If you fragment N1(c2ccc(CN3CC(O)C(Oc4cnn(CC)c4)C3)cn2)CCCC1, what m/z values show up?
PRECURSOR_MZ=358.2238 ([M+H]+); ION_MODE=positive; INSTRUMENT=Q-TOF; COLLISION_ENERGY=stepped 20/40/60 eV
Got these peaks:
**abundant, over 30%** 163.1234	358.2249
**less abundant, 5 to 30%** 133.0766	134.0926	161.1078	162.1151	190.1345	230.1658
**low abundance, up to 5%** 106.0657	107.0626	121.0770	149.1078
